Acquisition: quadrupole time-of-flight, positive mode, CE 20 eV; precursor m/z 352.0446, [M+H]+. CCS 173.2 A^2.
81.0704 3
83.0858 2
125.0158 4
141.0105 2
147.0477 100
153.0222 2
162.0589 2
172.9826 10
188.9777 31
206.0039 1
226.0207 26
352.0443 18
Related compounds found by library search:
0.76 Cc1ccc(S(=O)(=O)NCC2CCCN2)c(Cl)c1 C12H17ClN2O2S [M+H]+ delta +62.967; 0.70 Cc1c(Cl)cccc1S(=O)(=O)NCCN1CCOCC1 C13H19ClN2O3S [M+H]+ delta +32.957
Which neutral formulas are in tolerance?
C13H18ClNO4S2 (+2.1 ppm), C11H11F6NO3S (+2.7 ppm), C12H10F4N3O3P (-6.5 ppm), C16H6FN5O4 (-8.7 ppm); 116 CHNOPSFCl formulas within 10 ppm
So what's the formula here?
C13H18ClNO4S2
Informative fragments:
125.0158 = chlorobenzyl
Structure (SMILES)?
Cc1ccc(S(=O)(=O)NCC2CCCS(=O)(=O)C2)c(Cl)c1
Identified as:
2-chloro-N-[(1,1-dioxo-1lambda6-thian-3-yl)methyl]-4-methylbenzene-1-sulfonamide
